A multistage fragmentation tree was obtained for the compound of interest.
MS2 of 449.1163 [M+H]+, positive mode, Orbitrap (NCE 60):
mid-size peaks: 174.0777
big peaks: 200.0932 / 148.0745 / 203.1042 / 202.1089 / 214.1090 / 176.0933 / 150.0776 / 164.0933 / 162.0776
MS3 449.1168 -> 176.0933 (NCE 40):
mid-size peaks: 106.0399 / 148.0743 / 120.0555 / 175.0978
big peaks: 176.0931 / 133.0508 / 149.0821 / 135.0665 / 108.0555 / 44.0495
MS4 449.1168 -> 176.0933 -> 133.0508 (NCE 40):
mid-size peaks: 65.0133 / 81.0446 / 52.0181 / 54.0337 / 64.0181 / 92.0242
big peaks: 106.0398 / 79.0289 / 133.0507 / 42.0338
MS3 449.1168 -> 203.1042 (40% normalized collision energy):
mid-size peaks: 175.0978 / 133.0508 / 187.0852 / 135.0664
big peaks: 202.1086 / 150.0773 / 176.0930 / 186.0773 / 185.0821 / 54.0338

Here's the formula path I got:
C19H22ClN6O3S+ -(C11H12ClNO3S)-> C8H10N5+ -(C2H5N)-> C6H5N4+
1. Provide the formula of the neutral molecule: C19H21ClN6O3S
2. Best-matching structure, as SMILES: C1C2CN(S(=O)(=O)c3cc(Cl)ccc3OC)CC2CN1c1ncnc2c1ncn2C
